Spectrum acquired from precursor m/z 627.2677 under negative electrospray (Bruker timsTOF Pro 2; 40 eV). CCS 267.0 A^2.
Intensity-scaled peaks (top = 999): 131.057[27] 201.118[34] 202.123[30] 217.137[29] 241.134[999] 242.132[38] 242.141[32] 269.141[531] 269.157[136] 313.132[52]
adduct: [2M-H]-
formula: C16H18N4O3
smiles: CC(CC(=O)Nc1ccc(-n2cc(C(=O)O)nn2)cc1)C1CC1
name: 1-[4-(3-cyclopropylbutanamido)phenyl]-1H-1,2,3-triazole-4-carboxylic acid
